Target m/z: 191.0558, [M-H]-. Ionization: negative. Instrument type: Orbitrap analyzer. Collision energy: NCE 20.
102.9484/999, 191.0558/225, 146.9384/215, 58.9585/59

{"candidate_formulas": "C7H12O6 (-1.6 ppm), C6H7F3N4 (+4.1 ppm)", "formula": "C7H12O6", "precursor_ion": "C7H11O6-"}
